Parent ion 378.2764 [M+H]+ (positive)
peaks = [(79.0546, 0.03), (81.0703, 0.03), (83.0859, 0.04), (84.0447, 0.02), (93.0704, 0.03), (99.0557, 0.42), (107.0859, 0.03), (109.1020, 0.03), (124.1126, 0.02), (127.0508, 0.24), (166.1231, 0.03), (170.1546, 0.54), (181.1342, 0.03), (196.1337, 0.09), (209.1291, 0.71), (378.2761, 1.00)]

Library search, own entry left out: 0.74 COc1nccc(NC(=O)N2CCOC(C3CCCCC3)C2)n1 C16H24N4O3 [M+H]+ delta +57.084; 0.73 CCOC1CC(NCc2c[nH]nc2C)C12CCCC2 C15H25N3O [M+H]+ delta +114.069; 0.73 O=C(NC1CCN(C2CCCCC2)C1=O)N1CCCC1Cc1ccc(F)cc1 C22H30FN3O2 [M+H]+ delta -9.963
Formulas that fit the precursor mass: C20H40ClNO3 (-1.5 ppm), C21H35N3O3 (+3.4 ppm), C18H39N3O3S (-5.5 ppm), C21H38ClF2N (+8.1 ppm), C19H34F3N3O (+9.9 ppm); 17 CHNOPSFCl formulas within 10 ppm
Composition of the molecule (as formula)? C21H35N3O3
MS2 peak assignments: 209.1291 C11H17N2O2+, 196.1337 C11H18NO2+, 170.1546 C10H20NO+, 127.0508 C5H7N2O2+, 99.0557 C4H7N2O+, 93.0704 C7H9+, 83.0859 C6H11+, 81.0703 C6H9+
Top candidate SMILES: C1COCCC1C1CCN(C(=O)NC2CCN(C3CCCCC3)C2=O)CC1
Instrument: Bruker timsTOF Pro 2
Which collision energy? stepped 20/40/60 eV
CCS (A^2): 206.3
